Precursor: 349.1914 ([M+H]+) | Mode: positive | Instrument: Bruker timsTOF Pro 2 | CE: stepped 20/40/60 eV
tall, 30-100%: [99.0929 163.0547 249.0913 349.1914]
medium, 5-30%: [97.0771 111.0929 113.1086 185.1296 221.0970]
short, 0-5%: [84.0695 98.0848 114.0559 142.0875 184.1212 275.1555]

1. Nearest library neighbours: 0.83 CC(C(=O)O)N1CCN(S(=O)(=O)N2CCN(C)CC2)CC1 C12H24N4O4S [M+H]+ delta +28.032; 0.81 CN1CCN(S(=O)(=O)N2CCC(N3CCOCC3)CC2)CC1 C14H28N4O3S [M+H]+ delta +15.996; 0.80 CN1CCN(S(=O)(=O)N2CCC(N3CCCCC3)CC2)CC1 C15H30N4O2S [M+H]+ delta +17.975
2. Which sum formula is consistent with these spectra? C14H28N4O4S
3. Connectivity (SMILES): CCOC(=O)C(C)N1CCN(S(=O)(=O)N2CCN(C)CC2)CC1
